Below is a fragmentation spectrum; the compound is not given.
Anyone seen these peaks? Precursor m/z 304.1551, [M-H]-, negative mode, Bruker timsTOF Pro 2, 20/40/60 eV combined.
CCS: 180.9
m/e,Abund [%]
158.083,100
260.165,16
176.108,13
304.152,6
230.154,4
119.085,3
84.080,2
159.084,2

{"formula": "C17H23NO4", "groups": "carboxylic acid, amide, benzene ring", "smiles": "Cc1cccc(C(C)C(=O)N(CC(=O)O)C2CCOCC2)c1"}
